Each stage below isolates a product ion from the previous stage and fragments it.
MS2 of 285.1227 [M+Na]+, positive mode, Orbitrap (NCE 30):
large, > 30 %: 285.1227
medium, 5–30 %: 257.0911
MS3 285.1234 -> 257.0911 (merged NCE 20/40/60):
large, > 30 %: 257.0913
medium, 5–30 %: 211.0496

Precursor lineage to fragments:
C12H23NaO4P+ -(C2H4)-> C10H19NaO4P+
{"formula": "C12H23O4P", "smiles": "CCOP(=O)(CC(=O)C1CCCCC1)OCC"}
